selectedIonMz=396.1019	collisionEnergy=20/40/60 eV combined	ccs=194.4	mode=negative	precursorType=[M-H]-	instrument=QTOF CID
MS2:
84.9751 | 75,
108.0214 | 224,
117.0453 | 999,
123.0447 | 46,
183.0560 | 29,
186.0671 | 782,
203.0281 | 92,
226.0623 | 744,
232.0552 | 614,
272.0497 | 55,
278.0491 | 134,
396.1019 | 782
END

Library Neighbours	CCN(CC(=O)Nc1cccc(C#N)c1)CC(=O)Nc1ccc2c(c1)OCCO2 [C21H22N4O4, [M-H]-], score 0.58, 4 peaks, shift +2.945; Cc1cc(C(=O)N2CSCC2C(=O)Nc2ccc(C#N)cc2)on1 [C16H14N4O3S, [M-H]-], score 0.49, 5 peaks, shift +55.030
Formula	C20H19N3O4S
Rdbe	13
Groups	amide, methoxy, nitrile, thioether, benzene ring
Smiles	COc1ccc(OCC(=O)N2CSCC2C(=O)Nc2ccc(C#N)cc2)cc1
